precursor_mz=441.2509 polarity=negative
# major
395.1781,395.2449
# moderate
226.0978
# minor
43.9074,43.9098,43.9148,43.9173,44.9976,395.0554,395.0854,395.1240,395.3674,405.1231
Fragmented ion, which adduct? [M+HCOO]-
How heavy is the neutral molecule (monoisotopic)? 396.2525
Formulas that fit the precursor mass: C23H32N4O2 (+0.4 ppm), C20H41FO2S2 (-1.3 ppm), C17H38Cl2N6 (-2.0 ppm); 22 CHNOPSFCl formulas within 5 ppm
Which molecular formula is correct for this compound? C23H32N4O2
Which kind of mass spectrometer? Orbitrap ID-X
Collision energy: 15% (normalized)
